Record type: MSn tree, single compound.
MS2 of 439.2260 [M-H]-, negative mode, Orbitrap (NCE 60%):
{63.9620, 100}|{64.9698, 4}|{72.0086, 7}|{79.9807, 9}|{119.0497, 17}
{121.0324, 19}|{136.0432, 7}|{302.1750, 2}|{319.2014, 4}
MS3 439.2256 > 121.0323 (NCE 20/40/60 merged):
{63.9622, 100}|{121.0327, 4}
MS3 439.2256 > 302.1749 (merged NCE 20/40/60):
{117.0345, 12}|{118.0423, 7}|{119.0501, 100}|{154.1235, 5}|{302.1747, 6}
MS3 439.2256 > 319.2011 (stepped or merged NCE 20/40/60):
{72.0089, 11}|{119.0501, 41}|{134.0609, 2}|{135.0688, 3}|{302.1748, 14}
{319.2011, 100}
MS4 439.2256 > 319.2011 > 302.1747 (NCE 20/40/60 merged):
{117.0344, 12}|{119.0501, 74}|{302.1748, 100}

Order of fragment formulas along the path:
C22H35N2O5S- -(C18H26N2O3)-> C4H9O2S-
C22H35N2O5S- -(C4H11NO2S)-> C18H24NO3-
C22H35N2O5S- -(C4H8O2S)-> C18H27N2O3- -(H3N)-> C18H24NO3-
- What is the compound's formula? C22H36N2O5S
- Which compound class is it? Carboxylic acids and derivatives / Amino acids, peptides, and analogues
- Proposed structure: CCCCS(=O)(=O)NC(Cc1ccc(OCCCCC2CCNCC2)cc1)C(=O)O
- Identified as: tirofiban
